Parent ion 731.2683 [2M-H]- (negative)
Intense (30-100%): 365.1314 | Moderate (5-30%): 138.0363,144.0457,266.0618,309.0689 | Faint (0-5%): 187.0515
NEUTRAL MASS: 366.1380
FORMULA: C21H19FN2O3
GROUPS: amide; benzene ring; pyridine; aryl fluoride
SMILES: CC1(C)CC(NC(=O)c2c[nH]c(=O)c3ccccc23)c2ccc(F)cc2O1
INSTRUMENT: Bruker timsTOF Pro 2
COLLISION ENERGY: 60 eV
CCS: 272.7
